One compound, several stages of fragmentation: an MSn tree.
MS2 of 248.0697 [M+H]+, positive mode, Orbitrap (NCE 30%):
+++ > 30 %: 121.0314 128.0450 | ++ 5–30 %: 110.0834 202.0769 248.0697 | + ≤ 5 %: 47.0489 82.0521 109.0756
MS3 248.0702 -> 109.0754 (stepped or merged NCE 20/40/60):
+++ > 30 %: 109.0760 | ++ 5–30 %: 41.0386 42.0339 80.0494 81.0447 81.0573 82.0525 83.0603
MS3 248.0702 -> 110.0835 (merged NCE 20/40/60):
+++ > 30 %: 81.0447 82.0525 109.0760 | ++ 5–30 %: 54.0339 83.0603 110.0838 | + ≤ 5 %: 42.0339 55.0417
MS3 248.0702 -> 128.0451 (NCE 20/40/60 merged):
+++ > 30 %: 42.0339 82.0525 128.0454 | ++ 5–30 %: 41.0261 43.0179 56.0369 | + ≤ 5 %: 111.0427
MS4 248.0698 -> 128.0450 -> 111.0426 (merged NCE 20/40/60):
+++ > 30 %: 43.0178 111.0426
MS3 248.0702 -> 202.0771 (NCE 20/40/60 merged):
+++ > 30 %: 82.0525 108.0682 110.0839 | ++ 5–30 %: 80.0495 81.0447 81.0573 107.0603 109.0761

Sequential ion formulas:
C8H14N3O4S+ -(C2H5NO4S)-> C6H9N2+
C8H14N3O4S+ -(C2H4NO4S)-> C6H10N2+
C8H14N3O4S+ -(C4H8O2S)-> C4H6N3O2+ -(HO)-> C4H5N3O+
C8H14N3O4S+ -(NO2)-> C8H14N2O2S+
{"formula": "C8H13N3O4S", "class": "Imidazoles", "smiles": "CCS(=O)(=O)CCn1c([N+](=O)[O-])cnc1C", "name": "tinidazole"}
